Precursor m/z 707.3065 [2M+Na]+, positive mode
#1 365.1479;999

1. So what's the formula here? C19H22N2O4
2. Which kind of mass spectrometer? Bruker timsTOF Pro 2
3. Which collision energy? 20 eV
4. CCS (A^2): 258.9
